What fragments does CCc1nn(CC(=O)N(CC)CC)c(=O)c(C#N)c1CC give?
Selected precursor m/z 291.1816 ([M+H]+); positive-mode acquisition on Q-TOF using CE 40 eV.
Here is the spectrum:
strong (>30%): 162.104 [C9H12N3+] 190.098 [C10H12N3O+]
medium (5-30%): 74.097 [C4H12N+] 107.061 133.077 [C8H9N2+] 134.073 [C7H8N3+] 135.093 [C8H11N2+] 147.056 [C8H7N2O+] 161.072 [C9H9N2O+] 162.078 [C9H10N2O+] 172.088 [C10H10N3+]
